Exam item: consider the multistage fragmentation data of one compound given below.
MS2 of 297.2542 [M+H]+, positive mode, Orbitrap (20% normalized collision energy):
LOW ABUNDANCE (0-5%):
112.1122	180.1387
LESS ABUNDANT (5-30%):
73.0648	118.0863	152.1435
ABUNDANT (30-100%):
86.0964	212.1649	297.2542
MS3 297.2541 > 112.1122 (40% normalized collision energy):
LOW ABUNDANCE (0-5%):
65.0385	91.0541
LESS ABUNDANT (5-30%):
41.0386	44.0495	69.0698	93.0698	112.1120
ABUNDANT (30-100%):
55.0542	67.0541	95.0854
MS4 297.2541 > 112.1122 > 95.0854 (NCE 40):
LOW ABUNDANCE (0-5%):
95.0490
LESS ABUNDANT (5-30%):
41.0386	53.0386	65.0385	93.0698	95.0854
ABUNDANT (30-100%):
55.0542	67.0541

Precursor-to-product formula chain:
C17H33N2O2+ -(C10H19NO2)-> C7H14N+ -(H3N)-> C7H11+
Q: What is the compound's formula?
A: C17H32N2O2
Q: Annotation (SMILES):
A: C(=O)(NCC1(N2CCCCC2)CCCCC1)C(C)(C)OC
